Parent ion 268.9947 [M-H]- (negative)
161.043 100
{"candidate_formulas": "C11H10O4S2 (-0.3 ppm), C7H7FO10 (-1.3 ppm), C9H10ClF2O3P (-1.6 ppm), C10H6O9 (+2.9 ppm); 21 CHNOPSFCl formulas within 5 ppm", "formula": "C11H10O4S2", "groups": "carboxylic acid; sulfone; benzene ring; thiophene", "smiles": "CS(=O)(=O)Cc1c(C(=O)O)sc2ccccc12", "name": "3-(methanesulfonylmethyl)-1-benzothiophene-2-carboxylic acid", "instrument": "Orbitrap ID-X", "collision_energy": "20% (normalized)"}
